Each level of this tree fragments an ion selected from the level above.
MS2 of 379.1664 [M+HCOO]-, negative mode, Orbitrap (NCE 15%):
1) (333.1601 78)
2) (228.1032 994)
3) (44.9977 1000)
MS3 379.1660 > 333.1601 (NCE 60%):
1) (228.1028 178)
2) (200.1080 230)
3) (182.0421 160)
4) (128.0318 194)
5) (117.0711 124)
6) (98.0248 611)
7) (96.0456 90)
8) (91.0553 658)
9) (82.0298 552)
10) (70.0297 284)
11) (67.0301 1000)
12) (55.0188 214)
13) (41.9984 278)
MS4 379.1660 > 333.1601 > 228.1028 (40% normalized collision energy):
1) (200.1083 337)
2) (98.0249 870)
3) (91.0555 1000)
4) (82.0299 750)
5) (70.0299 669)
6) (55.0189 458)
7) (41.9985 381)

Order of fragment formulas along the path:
C22H23N2O4- -(CH2O2)-> C21H21N2O2- -(C7H7N)-> C14H14NO2-
Formula: C21H22N2O2
Smiles: O=C(NCC1CC1c1ccccc1)C1CC(=O)N(c2ccccc2)C1
